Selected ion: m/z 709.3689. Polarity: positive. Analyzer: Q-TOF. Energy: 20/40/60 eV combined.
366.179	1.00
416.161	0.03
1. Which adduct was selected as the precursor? [2M+Na]+
2. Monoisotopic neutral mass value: 343.1896
3. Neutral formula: C19H25N3O3
4. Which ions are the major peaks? 366.179 C19H25N3NaO3+
